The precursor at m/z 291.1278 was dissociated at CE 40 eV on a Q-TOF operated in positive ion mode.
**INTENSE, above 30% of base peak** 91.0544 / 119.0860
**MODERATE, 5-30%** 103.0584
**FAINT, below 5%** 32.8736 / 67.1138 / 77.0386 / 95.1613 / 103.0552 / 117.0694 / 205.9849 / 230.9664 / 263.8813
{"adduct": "[M+H]+", "neutral_mass": "290.1201", "precursor_ion": "C14H19N4OS+", "fragments": "119.0860 C9H11+, 103.0552 C8H7+, 91.0544 C7H7+", "diagnostic_ions": "91.0544 = benzyl/tropylium; 77.0386 = phenyl", "formula": "C14H18N4OS", "rdbe": "8", "groups": "amide, thioether, benzene ring", "smiles": "Cc1ccc(C)c(CSc2nnc(C)n2CC(N)=O)c1", "name": "2-(3-{[(2,5-dimethylphenyl)methyl]sulfanyl}-5-methyl-4H-1,2,4-triazol-4-yl)acetamide"}
